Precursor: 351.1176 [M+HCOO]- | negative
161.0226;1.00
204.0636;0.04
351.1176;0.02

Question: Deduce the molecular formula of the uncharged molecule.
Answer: C13H17F3N2O3
Question: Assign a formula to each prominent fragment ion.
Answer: 161.0226 C7H4F3O-
Question: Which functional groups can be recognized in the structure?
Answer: alcohol; urea; benzene ring; trifluoromethyl
Question: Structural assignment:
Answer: CC(O)CNC(=O)NCCOc1ccc(C(F)(F)F)cc1
Question: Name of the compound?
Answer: 3-[(2R)-2-hydroxypropyl]-1-{2-[4-(trifluoromethyl)phenoxy]ethyl}urea
Question: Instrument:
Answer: Bruker timsTOF Pro 2
Question: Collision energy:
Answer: stepped 20/40/60 eV
Question: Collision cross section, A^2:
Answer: 181.0
